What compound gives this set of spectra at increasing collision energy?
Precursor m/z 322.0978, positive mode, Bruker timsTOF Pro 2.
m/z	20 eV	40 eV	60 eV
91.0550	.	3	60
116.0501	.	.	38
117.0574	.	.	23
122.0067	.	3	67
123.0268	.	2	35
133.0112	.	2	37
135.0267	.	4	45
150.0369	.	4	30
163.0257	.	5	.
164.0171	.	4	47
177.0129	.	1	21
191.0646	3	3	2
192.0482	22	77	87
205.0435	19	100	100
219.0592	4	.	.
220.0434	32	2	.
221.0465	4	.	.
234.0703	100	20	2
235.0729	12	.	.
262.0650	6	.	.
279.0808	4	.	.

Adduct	[M+H]+
Fragments	220.0434 C11H10NO2S+, 192.0482 C10H10NOS+, 164.0171 C8H6NOS+, 150.0369 C8H8NS+, 135.0267 C8H7S+, 133.0112 C8H5S+, 123.0268 C7H7S+, 122.0067 C6H4NS+
Formula	C13H15N5O3S
Smiles	COC(=O)c1c(NC(=O)Cn2cnnn2)sc2c1CCCC2
